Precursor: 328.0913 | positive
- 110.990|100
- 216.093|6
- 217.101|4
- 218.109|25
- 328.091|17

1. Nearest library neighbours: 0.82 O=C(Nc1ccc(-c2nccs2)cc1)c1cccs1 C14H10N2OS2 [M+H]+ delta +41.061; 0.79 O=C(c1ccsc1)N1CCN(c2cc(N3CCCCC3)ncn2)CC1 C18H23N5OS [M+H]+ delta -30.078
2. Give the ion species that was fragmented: [M+H]+
3. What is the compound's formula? C17H14FN3OS
4. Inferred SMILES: c1sccc1C(=O)N1CCCn2cc(-c3ccccc3F)nc21
5. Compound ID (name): 2-(2-FLUOROPHENYL)-8-(THIOPHENE-3-CARBONYL)-5H,6H,7H,8H-IMIDAZO[1,2-A]PYRIMIDINE
6. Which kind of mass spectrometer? Orbitrap ID-X
7. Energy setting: 45% (normalized)
